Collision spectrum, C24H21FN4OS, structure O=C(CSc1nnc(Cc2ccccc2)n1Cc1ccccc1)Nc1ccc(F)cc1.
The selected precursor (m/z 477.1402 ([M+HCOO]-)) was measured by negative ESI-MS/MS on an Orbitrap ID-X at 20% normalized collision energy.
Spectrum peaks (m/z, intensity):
182.0077 [10] (C8H5FNOS-); 267.1049 [40]; 280.0917 [10] (C16H14N3S-); 320.0862 [100] (C18H14N3OS-)
431.1357 [51] (C24H20FN4OS-)
